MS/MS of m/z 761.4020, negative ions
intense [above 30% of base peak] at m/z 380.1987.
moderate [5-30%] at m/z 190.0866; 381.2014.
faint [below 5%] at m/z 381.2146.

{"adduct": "[2M-H]-", "formula": "C22H27N3O3", "rdbe": "11", "smiles": "CC(CCc1ccc(O)cc1)NC(=O)NCc1ccc(N2CCCC2=O)cc1", "instrument": "Bruker timsTOF Pro 2", "collision_energy": "40 eV", "ccs": "267.4"}
